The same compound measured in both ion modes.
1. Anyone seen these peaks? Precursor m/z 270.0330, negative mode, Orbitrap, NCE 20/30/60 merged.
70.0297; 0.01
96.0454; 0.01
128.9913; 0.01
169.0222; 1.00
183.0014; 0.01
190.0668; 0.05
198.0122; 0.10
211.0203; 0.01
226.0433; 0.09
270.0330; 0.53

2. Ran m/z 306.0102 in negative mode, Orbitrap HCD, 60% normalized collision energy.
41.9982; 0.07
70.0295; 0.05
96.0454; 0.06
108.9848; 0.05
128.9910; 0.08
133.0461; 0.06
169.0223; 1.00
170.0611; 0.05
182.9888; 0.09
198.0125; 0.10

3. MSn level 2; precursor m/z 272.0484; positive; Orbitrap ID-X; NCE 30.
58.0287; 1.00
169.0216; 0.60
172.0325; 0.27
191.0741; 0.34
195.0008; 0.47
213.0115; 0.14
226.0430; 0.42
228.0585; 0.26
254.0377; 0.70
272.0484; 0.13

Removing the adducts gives 271.0403 from 270.0330 as [M-H]-; 271.0408 from 306.0102 as [M+Cl]-; 271.0411 from 272.0484 as [M+H]+.
1. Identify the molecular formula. C12H11ClFNO3
2. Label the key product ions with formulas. from the [M+Cl]- precursor, 198.0125 C9H6ClFNO-, 182.9888 C8H3ClFNO-, 169.0223 C9H7ClF-, 128.9910 C6H3ClF-, 41.9982 CNO-
3. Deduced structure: CN1C(=O)CC(C(=O)O)C1c1ccc(Cl)c(F)c1
